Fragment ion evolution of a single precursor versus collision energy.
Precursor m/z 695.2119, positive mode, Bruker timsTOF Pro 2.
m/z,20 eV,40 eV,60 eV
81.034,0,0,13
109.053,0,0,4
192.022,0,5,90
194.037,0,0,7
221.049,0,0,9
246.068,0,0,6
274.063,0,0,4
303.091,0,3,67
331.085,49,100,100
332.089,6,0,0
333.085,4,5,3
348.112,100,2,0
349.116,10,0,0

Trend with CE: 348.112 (C17H19ClN3O3+) dominant early, 331.085 (C17H16ClN2O3+) dominant late.
Adduct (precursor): [2M+H]+
Top-ranked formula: C17H18ClN3O3
Please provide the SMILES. CN(C(=O)c1ccc(CN)o1)C1CCN(c2ccccc2Cl)C1=O
